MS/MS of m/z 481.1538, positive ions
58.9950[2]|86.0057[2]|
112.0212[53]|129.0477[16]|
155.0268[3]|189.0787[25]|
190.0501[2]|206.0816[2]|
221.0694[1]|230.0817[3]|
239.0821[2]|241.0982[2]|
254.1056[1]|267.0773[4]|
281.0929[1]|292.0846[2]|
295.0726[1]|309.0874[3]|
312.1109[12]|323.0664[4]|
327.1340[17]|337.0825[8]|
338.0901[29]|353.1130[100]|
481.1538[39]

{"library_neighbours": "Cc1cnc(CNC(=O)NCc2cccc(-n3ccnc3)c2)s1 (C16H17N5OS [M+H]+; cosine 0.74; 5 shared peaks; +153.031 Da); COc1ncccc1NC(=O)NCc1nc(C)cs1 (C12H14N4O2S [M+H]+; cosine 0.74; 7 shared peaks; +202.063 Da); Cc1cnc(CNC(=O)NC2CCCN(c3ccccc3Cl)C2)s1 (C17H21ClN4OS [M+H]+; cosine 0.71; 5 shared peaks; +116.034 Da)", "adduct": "[M+H]+", "candidate_formulas": "C24H24N4O5S (-0.5 ppm), C17H24N10O3S2 (-1.9 ppm), C14H30FN4O9PS (+2.1 ppm), C15H29ClF3N6O2PS (+3.0 ppm); 179 CHNOPSFCl formulas within 5 ppm", "formula": "C24H24N4O5S", "fragments": "353.1130 C19H17N2O5+; 327.1340 C18H19N2O4+; 189.0787 C11H11NO2+; 129.0477 C5H9N2S+; 112.0212 C5H6NS+", "class": "Ethers", "groups": "methoxy; urea; benzene ring; pyridine; thiazole", "smiles": "COc1cc(Oc2ccnc3cc(OC)c(OC)cc23)ccc1NC(=O)NC(C)c1nccs1", "instrument": "Orbitrap ID-X", "collision_energy": "NCE 20/45/60 merged"}
